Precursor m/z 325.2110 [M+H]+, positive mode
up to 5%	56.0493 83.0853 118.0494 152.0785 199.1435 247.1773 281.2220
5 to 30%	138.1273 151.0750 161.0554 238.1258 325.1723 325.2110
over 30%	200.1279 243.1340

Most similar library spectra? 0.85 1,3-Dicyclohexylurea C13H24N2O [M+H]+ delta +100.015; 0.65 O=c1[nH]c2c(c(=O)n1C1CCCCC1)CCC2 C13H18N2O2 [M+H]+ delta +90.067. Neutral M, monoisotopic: 324.2049. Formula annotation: C17H28N2O4. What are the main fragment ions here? 243.1340 C11H19N2O4+, 200.1279 C10H18NO3+, 199.1435 C10H19N2O2+, 161.0554 C5H9N2O4+, 151.0750 C9H11O2+, 138.1273 C9H16N+, 118.0494 C4H8NO3+, 83.0853 C6H11+. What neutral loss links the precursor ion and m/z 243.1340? C6H10. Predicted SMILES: O=C(NC1CCCCC1)OCC1CN(C2CCCCC2)C(=O)O1. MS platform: Orbitrap ID-X. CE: NCE 20%.
